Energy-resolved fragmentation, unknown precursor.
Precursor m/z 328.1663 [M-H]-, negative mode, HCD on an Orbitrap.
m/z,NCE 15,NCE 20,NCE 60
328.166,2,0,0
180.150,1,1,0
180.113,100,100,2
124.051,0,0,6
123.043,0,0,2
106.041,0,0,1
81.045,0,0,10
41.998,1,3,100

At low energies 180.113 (C9H14N3O-) dominates the spectrum; 41.998 (CNO-) does so at high energies.
- Key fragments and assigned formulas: 180.113 C9H14N3O-; 81.045 C4H5N2-; 41.998 CNO-
- Which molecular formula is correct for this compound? C18H23N3O3
- What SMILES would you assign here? Cc1c(C(=O)NCC(C(=O)O)c2ccccc2)cnn1C(C)(C)C
